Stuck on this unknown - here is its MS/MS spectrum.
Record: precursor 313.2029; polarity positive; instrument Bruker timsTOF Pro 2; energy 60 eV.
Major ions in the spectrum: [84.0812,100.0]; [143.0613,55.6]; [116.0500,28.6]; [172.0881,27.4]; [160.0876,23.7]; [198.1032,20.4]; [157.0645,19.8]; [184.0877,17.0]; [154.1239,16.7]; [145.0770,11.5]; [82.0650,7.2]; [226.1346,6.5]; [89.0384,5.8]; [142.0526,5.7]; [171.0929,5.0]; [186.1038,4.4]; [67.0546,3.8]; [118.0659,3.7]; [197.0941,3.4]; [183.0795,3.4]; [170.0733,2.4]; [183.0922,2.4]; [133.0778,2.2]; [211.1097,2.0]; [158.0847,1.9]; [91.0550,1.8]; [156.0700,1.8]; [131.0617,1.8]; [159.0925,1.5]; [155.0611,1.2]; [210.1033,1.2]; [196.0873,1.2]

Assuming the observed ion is [M+H]+, M is 313.2029 - 1.0073 = 312.1956 Da.
Searched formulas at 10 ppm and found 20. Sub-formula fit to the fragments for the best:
C18H24N4O +2.0 ppm, 99%
C8H22F2N10O +3.2 ppm, 62%
C10H28N6O3S +4.0 ppm, 49%
C11H21FN10 +6.9 ppm, 65%
Unlike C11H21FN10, C18H24N4O can explain m/z 154.1239, namely as C9H16NO+.
Result: C18H24N4O explains the most MS/MS signal at +2.0 ppm, RDBE 9.
The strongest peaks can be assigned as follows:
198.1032 C12H12N3+, loss of C6H13NO
184.0877 C11H10N3+, loss of C7H15NO
172.0881 C10H10N3+, loss of C8H15NO
160.0876 C9H10N3+, loss of C9H15NO
154.1239 C9H16NO+, loss of C9H9N3
143.0613 C9H7N2+, loss of C9H18N2O
84.0812 C5H10N+, loss of C13H15N3O; tetrahydropyridinium (piperidine type)
Cleaved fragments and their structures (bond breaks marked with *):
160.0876 *N(*)c1ncnc2c(C)cccc12
154.1239 *CCCC(C*)NC(=O)C(C)C
143.0613 *c1ncnc2c(C)cccc12
84.0812 *C1CCCN(*)C1
Our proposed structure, Cc1cccc2c(N3CCCC(NC(=O)C(C)C)C3)ncnc12, matches the formula C18H24N4O.
